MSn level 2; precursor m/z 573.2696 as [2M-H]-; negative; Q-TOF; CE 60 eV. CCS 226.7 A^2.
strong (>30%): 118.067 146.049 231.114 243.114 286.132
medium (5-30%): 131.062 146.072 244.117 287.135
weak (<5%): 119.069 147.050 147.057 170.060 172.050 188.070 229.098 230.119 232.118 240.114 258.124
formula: C14H17N5O2
precursor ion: C28H33N10O4-
fragments: 286.132 C14H16N5O2-, 118.067 C8H8N-
groups: amide, benzene ring
smiles: CC1CCC(C(=O)Nc2cccc(Cc3nn[nH]n3)c2)O1
name: rac-(2R,5R)-5-methyl-N-{3-[(2H-1,2,3,4-tetrazol-5-yl)methyl]phenyl}oxolane-2-carboxamide
